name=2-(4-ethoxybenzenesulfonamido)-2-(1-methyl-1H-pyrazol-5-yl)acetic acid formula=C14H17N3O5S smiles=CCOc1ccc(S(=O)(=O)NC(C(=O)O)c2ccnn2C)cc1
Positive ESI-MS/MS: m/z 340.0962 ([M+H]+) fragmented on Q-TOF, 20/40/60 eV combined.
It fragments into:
{"masses": [83.0616, 95.0617, 96.0563, 108.0572, 110.0717, 111.0802, 155.0713, 340.0955], "heights": [12, 4, 100, 3, 27, 56, 6, 3], "ann": ["C4H7N2+", "C5H7N2+", "C4H6N3+", "C5H6N3+", "C5H8N3+", "", "", "C14H18N3O5S+"]}
